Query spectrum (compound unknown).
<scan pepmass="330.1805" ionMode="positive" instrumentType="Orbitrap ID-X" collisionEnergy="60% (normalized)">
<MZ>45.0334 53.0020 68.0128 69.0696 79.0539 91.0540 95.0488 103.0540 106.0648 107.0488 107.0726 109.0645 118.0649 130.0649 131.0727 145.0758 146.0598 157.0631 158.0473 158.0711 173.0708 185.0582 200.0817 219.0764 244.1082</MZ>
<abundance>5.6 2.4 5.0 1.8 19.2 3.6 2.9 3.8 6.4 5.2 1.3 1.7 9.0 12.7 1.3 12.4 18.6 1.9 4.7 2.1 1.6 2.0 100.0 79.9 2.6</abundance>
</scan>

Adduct [M+H]+ -> M = 330.1805 - 1.0073 = 329.1732 Da
Even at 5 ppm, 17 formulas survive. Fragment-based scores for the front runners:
C18H23N3O3 -2.2 ppm, 100%
C9H25FN7O3P -2.5 ppm, 64%
C10H25ClFN7O2 -3.1 ppm, 63%
C11H23N9OS -4.3 ppm, 64%
Chosen: C18H23N3O3. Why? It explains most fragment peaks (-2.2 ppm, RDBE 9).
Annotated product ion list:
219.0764 C11H11N2O3+, loss of C7H13N
200.0817 C11H10N3O+, loss of C7H14O2
145.0758 C9H9N2+, loss of C9H15NO3
106.0648 C7H8N+, loss of C11H16N2O3
79.0539 C6H7+, loss of C12H17N3O3
Matched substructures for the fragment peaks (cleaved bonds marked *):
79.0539 *c1ccc(*)cc1
Conclusion: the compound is CCC1(C)COCCN1C(=O)c1cc(=O)n(-c2ccc(C)cc2)[nH]1, formula C18H23N3O3.
